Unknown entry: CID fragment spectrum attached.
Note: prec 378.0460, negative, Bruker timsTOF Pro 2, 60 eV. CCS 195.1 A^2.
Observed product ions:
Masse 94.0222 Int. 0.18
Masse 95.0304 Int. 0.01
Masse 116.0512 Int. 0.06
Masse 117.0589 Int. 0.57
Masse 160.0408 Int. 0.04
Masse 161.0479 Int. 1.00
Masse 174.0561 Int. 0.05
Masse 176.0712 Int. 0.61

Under [M-H]-, neutral M equals 378.0460 + 1.0073 = 379.0533 Da.
Only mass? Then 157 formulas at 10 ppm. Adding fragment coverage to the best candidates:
C10H14FN7O4S2 0.0 ppm, 100%
C15H14ClF4N3S -0.1 ppm, 100%
C21H9N5OS +1.3 ppm, 100%
C17H14FNO6S +1.8 ppm, 100%
C12H9F4N5O5 -1.9 ppm, 100%
Equal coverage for C17H14FNO6S and C21H9N5OS in the MS/MS; the formula we report is C17H14FNO6S (+1.8 ppm, RDBE 11).
Peak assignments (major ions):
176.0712 C10H10NO2-, loss of C7H3FO4S
174.0561 C10H8NO2-, loss of C7H5FO4S
161.0479 C9H7NO2-, loss of C8H6FO4S
160.0408 C9H6NO2-, loss of C8H7FO4S
117.0589 C8H7N-, loss of C9H6FO6S
94.0222 C6H3F-, loss of C11H10NO6S
Putative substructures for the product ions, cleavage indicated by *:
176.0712 *N1CCc2cc(C(=O)OC)ccc21
174.0561 *N1CCc2cc(C(=O)OC)ccc21
161.0479 *OC(=O)c1ccc2c(c1)CCN2*
160.0408 *OC(=O)c1ccc2c(c1)CCN2*
Best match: C1Cc2cc(C(=O)OC)ccc2N1S(=O)(=O)c1cc(C(=O)O)ccc1F [C17H14FNO6S]
